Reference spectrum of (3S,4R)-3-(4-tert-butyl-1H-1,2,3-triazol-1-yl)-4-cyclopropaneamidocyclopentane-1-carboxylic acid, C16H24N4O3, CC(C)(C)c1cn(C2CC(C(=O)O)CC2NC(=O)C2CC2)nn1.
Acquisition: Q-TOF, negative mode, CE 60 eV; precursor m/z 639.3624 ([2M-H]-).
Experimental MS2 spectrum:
Peak;质荷比;相对强度
1;319.1778;100.0
2;194.0826;25.1
3;181.1333;5.4
4;179.1553;13.3
5;124.0874;15.2
6;84.0444;24.8
CCS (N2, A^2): 251.6
